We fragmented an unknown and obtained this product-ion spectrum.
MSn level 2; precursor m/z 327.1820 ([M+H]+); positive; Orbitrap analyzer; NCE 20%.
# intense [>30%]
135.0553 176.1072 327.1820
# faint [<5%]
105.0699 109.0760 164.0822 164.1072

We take [M+H]+, so the intact neutral weighs 327.1820 - 1.0073 = 326.1747 Da.
Taking C18H22N4O2 from the 16 candidates at 5 ppm (+1.4 ppm error, RDBE 10).
Interpretation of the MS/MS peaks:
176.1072 C11H14NO+, loss of C7H9N3O
135.0553 C7H7N2O+, loss of C11H16N2O
109.0760 C6H9N2+, loss of C12H14N2O2
Substructure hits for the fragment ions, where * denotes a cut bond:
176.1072 *Cc1cccc(N2CCOCC2)c1
135.0553 *C(=O)c1ccc(NC)nc1
109.0760 *c1ccc(NC)nc1
Taken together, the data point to CNc1ccc(C(=O)NCc2cccc(N3CCOCC3)c2)cn1 (C18H22N4O2).
